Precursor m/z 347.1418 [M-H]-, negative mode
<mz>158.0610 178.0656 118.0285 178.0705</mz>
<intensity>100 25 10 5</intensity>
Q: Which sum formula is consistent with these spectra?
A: C18H21FN2O4
Q: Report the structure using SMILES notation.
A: CC(CN(C(=O)c1cc(N2CCCC2=O)ccc1F)C1CC1)C(=O)O
Q: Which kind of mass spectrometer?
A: Bruker timsTOF Pro 2
Q: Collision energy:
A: 60 eV
Q: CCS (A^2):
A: 188.1
